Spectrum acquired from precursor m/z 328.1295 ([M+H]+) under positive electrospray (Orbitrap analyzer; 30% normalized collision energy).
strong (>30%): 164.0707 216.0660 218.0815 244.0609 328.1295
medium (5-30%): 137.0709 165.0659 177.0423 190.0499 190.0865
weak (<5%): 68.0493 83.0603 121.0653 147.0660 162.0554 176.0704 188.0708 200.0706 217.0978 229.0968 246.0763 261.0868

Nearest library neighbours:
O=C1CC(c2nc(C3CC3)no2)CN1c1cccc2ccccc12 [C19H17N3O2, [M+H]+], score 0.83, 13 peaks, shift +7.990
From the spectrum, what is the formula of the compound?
C17H17N3O4
Write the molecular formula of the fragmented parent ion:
C17H18N3O4+
Determine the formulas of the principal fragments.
218.0815 C12H12NO3+; 216.0660 C12H10NO3+; 164.0707 C9H10NO2+
Key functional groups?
lactam, benzene ring
Give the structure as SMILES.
O=C1CC(c2nc(C3CC3)no2)CN1c1ccc2c(c1)OCCO2
